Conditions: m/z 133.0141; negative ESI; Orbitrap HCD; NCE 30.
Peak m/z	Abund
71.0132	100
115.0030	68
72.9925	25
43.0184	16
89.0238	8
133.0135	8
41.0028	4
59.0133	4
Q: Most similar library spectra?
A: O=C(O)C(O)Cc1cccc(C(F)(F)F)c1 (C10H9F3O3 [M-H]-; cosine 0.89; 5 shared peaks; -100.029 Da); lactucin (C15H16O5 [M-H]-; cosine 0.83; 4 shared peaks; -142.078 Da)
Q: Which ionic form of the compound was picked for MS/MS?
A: [M-H]-
Q: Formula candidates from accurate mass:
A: C4H6O5 (-1.1 ppm)
Q: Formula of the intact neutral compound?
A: C4H6O5
Q: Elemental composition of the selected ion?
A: C4H5O5-
Q: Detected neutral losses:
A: H2O (water) to 115.0030; CO2 (carbon dioxide) to 89.0238; C2H4O2 (acetic acid) to 72.9925
Q: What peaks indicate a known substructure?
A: 59.0133 = acetate or sugar cross-ring ion
Q: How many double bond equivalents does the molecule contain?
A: 2
Q: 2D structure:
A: C(=O)(O)CC(O)C(=O)O
Q: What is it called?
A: malic acid
